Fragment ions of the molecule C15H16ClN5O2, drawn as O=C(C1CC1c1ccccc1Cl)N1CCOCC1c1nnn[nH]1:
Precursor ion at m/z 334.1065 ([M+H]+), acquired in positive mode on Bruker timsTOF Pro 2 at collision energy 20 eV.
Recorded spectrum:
mz,intensity,formula
86.0608,4,C4H8NO+
143.0501,3,C10H7O+
144.0577,31,
151.0317,2,C9H8Cl+
156.0888,15,C5H10N5O+
179.0264,100,C10H8ClO+
264.0797,4,C14H15ClNO2+
334.1080,8,C15H17ClN5O2+
Collision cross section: 173.9
